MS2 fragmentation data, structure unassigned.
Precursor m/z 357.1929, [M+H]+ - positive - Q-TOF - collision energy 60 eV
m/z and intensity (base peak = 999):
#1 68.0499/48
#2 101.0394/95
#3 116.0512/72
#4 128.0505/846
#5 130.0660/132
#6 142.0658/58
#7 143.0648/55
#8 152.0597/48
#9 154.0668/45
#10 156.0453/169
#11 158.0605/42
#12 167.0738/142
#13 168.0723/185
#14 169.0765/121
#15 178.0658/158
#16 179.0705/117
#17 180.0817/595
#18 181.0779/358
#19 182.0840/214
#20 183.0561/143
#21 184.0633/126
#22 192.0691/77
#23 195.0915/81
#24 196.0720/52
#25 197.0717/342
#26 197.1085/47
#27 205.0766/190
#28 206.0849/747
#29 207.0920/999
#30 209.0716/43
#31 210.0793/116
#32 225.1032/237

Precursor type [M+H]+; M(neutral) = 357.1929 - 1.0073 = 356.1856 Da.
Formula: C19H24N4O3, +2.2 ppm, RDBE 10 (one of 50 candidates at 10 ppm).
Peak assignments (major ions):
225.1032 C14H13N2O+, loss of C5H12N2O2
207.0920 C14H11N2+, loss of C5H14N2O3
206.0849 C14H10N2+, loss of C5H15N2O3
205.0766 C14H9N2+, loss of C5H16N2O3
197.0717 C12H9N2O+, loss of C7H16N2O2
182.0840 C12H10N2+, loss of C7H15N2O3
181.0779 C12H9N2+, loss of C7H16N2O3
180.0817 C13H10N+, loss of C6H15N3O3
128.0505 C9H6N+, loss of C10H19N3O3
Fragment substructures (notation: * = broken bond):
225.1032 *C(=O)c1cc2ccccc2nc1N1CCCC1
197.0717 *CCNC(=O)c1cc2ccccc2nc1*
128.0505 *c1cc2ccccc2nc1*
The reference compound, CCOC(=O)NCCNC(=O)c1cc2ccccc2nc1N1CCCC1, has the formula C19H24N4O3.
